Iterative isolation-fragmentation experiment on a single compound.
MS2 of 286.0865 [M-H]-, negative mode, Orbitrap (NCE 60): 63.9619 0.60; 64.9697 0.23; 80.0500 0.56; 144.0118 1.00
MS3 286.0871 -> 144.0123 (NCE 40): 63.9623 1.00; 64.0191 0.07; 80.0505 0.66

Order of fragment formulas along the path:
C11H16N3O4S- -(C6H10N2O2)-> C5H6NO2S-
{"formula": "C11H17N3O4S", "smiles": "O=C(NC)c1cc(S(=O)(=O)N2CC(CO)C2)cn1C"}
